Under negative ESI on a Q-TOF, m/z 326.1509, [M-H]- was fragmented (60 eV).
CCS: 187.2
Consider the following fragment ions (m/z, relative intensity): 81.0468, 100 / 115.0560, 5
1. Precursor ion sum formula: C18H20N3O3-
2. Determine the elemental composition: C18H21N3O3
3. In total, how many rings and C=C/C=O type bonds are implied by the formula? 10
4. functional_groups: carboxylic acid; amide; benzene ring; pyrazole
5. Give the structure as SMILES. Cn1nccc1C(NC(=O)CC1CCc2ccccc2C1)C(=O)O
